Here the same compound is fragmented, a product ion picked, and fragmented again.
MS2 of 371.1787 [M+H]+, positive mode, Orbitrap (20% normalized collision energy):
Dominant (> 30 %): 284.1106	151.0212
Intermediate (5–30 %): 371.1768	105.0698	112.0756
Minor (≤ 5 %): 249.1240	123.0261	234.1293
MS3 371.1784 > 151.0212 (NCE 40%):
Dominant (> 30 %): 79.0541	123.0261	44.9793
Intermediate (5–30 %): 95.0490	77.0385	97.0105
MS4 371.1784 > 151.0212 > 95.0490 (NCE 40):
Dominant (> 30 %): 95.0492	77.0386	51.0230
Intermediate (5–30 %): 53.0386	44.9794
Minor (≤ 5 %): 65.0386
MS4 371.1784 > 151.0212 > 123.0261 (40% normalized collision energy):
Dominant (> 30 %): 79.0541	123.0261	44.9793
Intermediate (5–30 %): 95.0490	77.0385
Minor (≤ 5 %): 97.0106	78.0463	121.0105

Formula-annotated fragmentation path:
C21H27N2O2S+ -(C13H20N2O)-> C8H7OS+ -(C2S)-> C6H7O+
C21H27N2O2S+ -(C13H20N2O)-> C8H7OS+ -(CO)-> C7H7S+
1. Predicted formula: C21H26N2O2S
2. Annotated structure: Cc1cccc(C(CNC(=O)c2sccc2C2CC2)N2CCOCC2)c1
